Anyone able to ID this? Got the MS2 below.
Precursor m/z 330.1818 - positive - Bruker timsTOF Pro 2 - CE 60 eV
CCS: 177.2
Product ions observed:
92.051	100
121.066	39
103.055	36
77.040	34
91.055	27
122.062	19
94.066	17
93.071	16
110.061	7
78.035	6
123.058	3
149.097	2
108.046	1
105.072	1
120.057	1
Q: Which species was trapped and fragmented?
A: [M+H]+
Q: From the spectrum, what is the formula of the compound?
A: C18H23N3O3
Q: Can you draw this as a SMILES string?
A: CCOc1cccc(C(C)NC(=O)NCc2cccnc2OC)c1
